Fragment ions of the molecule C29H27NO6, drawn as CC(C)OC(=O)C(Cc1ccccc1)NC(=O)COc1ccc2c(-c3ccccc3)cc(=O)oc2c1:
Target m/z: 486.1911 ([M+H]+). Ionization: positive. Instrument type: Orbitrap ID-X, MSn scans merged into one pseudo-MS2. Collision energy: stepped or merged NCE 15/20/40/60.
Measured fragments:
strong, above 30% of base peak: 105.0698 [C8H9+]	132.0807 [C9H10N+]	444.1441 [C26H22NO6+]
medium, 5-30%: 91.0542 [C7H7+]	103.0541 [C8H7+]	117.0573 [C8H7N+]	120.0807 [C8H10N+]	130.0651 [C9H8N+]	165.0699	193.0648 [C14H9O+]	221.0598 [C15H9O2+]	223.0755 [C15H11O2+]	239.0702 [C15H11O3+]	251.0701 [C16H11O3+]	398.1387 [C25H20NO4+]
weak, below 5%: 117.0698 [C9H9+]
